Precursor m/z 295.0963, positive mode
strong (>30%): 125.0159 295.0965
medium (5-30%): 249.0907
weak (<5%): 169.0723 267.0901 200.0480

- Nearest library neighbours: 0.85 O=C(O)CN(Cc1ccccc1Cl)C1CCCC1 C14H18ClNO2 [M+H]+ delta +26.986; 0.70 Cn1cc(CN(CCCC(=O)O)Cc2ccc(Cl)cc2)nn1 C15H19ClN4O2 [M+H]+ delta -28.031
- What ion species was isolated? [M+H]+
- Neutral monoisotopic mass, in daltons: 294.0884
- Formula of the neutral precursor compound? C13H15ClN4O2
- Assign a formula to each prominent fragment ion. 249.0907 C12H14ClN4+; 169.0723 C6H9N4O2+; 125.0159 C7H6Cl+
- Losses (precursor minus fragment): CH2O2 (formic acid (or H2O + CO)) to 249.0907
- Which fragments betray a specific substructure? 125.0159 = chlorobenzyl
- Tentative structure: c1(CN(CC(=O)O)Cc2cn(C)nn2)ccc(Cl)cc1
- Instrument: Bruker timsTOF Pro 2
- Which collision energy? 20 eV
- CCS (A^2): 158.3
